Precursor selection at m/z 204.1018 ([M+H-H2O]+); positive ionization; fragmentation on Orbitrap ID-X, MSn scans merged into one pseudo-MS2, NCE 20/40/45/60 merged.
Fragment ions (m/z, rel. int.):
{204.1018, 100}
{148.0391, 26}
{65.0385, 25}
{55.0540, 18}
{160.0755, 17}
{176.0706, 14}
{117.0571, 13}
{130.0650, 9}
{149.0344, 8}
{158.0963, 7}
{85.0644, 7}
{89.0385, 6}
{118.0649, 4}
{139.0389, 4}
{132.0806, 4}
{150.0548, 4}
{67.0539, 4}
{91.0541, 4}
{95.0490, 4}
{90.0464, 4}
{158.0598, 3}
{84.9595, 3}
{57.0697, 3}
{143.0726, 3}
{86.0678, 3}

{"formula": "C12H15NO3", "smiles": "O=C(O)c1ccc(N2CCC(O)CC2)cc1"}
